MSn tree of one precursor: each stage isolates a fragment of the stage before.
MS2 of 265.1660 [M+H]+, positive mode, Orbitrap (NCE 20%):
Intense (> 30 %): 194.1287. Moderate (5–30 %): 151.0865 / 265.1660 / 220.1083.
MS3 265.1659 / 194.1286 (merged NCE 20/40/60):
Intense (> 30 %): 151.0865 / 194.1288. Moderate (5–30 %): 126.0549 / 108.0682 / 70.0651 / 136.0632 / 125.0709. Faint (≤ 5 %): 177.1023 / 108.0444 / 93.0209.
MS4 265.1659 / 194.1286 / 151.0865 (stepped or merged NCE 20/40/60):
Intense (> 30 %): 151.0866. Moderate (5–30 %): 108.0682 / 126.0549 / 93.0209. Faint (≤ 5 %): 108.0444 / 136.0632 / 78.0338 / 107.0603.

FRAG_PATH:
C13H21N4O2+, minus C3H5NO gives C10H16N3O+, minus C2H5N gives C8H11N2O+
1. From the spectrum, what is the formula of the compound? C13H20N4O2
2. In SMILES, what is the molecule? CCNC(=O)N1CCN(c2cc(OC)ccn2)CC1
